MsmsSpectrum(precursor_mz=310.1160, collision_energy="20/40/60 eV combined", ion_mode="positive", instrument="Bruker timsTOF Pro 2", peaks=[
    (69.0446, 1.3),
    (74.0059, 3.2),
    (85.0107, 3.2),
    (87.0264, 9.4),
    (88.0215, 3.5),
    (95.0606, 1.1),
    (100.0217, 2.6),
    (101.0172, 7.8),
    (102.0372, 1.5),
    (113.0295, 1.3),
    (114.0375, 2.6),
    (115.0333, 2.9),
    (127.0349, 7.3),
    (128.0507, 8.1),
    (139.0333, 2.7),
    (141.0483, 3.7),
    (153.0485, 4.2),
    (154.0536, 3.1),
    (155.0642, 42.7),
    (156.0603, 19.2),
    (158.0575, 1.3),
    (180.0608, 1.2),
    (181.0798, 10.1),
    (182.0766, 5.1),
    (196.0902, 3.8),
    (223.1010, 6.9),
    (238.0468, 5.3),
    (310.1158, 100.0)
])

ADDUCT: [M+H]+
FORMULA: C13H19N5S2
SMILES: CCc1nsc(N2CCN(c3nc(C)c(C)s3)CC2)n1
